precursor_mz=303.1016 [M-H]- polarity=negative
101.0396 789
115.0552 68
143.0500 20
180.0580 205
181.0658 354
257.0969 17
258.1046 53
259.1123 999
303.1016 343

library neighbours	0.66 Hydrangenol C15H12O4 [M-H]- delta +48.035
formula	C20H16O3
precursor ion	C20H15O3-
smiles	c1(Cc2ccccc2)c(O)c2c(oc1=O)CCc1ccccc1-2
instrument	Orbitrap ID-X, MSn scans merged into one pseudo-MS2
collision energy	NCE 20/30/40/60 merged
